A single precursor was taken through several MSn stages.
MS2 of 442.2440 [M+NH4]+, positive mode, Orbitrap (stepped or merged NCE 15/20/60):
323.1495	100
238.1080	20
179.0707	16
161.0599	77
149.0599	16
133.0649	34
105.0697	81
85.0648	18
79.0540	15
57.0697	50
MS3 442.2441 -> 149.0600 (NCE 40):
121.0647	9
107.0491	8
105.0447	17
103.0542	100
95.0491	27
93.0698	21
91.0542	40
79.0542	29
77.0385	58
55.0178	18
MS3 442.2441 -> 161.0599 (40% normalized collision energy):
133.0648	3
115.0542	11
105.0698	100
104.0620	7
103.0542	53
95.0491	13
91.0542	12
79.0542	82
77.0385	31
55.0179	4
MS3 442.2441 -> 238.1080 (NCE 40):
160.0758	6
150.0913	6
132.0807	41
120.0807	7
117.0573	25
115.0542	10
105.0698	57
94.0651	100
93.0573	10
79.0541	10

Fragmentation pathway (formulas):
C22H36NO8+ -(C13H27NO6)-> C9H9O2+
C22H36NO8+ -(C12H27NO6)-> C10H9O2+
formula: C22H32O8
class: Monoterpenoids
name: Didrovaltrate
smiles: CC(=O)OC1CC2C(COC(=O)CC(C)C)=COC(OC(=O)CC(C)C)C2C12CO2
main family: Caprifoliaceae
